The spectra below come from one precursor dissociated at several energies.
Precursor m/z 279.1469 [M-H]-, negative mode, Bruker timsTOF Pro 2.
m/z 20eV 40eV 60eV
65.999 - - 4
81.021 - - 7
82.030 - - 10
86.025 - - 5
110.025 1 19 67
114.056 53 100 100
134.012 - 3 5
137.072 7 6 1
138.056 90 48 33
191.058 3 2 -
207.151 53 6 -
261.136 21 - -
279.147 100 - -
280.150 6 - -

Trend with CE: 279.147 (C13H19N4O3-) dominant early, 114.056 (C5H8NO2-) dominant late.
For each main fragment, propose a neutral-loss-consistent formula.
261.136 C13H17N4O2-, 114.056 C5H8NO2-, 110.025 C5H4NO2-, 82.030 C4H4NO-
Elemental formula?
C13H20N4O3
Library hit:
(2R)-1-[1-(3-methylbutyl)-1H-1,2,3-triazole-4-carbonyl]pyrrolidine-2-carboxylic acid
Identify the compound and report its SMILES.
CC(C)CCn1cc(C(=O)N2CCCC2C(=O)O)nn1
